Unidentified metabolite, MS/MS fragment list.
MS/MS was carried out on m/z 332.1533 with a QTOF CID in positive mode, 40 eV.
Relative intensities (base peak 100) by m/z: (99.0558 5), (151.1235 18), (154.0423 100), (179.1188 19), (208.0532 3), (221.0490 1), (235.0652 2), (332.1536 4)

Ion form [M+H-H2O]+; neutral M computed as 332.1533 + 17.0033 = 349.1566.
Taking C18H24ClN3O2 from the 52 candidates at 10 ppm (+2.5 ppm error, RDBE 8).
With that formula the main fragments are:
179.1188 C10H15N2O+, loss of C8H8ClN
154.0423 C8H9ClN+, loss of C10H14N2O
151.1235 C9H15N2+, loss of C9H8ClNO
99.0558 C4H7N2O+, loss of C14H16ClN
Substructure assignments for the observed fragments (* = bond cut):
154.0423 *C(c1cccc(Cl)c1)N(*)C
Verdict: N-[2-(aminomethyl)cyclopentyl]-2-(3-chlorophenyl)-1-methyl-5-oxopyrrolidine-3-carboxamide, formula C18H24ClN3O2, SMILES C1(CN)CCCC1NC(=O)C1CC(=O)N(C)C1c1cccc(Cl)c1.
